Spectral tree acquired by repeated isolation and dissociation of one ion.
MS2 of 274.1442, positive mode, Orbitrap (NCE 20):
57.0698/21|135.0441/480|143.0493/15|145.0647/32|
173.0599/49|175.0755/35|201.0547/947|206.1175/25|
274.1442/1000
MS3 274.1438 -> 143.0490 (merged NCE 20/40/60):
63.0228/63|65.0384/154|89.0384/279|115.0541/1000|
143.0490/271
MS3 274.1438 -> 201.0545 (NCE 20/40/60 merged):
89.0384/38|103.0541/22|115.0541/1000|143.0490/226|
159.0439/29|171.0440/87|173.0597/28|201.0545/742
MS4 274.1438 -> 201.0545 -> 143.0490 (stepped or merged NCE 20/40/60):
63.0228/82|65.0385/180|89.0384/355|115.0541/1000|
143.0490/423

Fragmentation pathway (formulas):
C16H20NO3+ -(C6H13NO2)-> C10H7O+
C16H20NO3+ -(C4H11N)-> C12H9O3+ -(C2H2O2)-> C10H7O+
ADDUCT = [M+H]+
FORMULA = C16H19NO3
NP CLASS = Shikimates and Phenylpropanoids; Phenylpropanoids (C6-C3)
SMILES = CC(C)CNC(=O)C=CC=Cc1ccc2c(c1)OCO2
NAME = Piperlonguminine
